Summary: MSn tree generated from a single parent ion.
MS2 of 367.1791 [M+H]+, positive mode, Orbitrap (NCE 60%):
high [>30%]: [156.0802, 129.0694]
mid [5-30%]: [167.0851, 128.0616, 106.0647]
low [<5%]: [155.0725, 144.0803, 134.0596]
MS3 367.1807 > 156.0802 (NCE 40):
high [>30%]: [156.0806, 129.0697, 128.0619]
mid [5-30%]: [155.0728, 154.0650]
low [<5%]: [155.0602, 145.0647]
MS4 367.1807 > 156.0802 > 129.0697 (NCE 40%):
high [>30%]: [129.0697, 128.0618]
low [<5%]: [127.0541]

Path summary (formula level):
C25H23N2O+ -(C14H13NO)-> C11H10N+ -(CHN)-> C10H9+
- Which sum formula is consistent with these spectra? C25H22N2O
- Exam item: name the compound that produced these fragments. 2,2-diphenyl-1-(1,3,4,5-tetrahydro-2H-pyrido[4,3-b]indol-2-yl)ethanone
- Predicted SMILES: O=C(C(c1ccccc1)c1ccccc1)N1CCc2[nH]c3ccccc3c2C1
